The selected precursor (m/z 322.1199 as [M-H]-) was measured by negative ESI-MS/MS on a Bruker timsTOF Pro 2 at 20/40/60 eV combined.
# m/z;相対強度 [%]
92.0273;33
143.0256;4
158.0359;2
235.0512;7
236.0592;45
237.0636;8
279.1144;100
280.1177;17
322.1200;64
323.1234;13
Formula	C18H17N3O3
Precursor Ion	C18H16N3O3-
Fragments	143.0256 C8H3N2O-
Name	N-[4-(1,3,4-oxadiazol-2-yl)phenyl]-3-propoxybenzamide
Smiles	CCCOc1cccc(C(=O)Nc2ccc(-c3nnco3)cc2)c1
